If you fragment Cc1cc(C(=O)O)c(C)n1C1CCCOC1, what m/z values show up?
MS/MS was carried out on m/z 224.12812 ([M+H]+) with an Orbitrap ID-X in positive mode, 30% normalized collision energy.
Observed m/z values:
<productMz>41.03842 43.01767 55.05399 57.06961 67.05391 71.04882 85.06447 96.08045 108.08051 110.09608 134.09622 140.07042 162.12770 180.13837 224.12840</productMz>
<relInt>4.9 28.7 4.5 35.7 68.0 5.1 39.0 100.0 23.4 5.6 5.8 7.8 9.5 87.3 8.9</relInt>
<assignment>"C3H5+" "C2H3O+" "C4H7+" "C4H9+" "C5H7+" "C4H7O+" "C5H9O+" "C6H10N+" "C7H10N+" "C7H12N+" "C9H12N+" "C7H10NO2+" "C11H16N+" "C11H18NO+" "C12H18NO3+"</assignment>
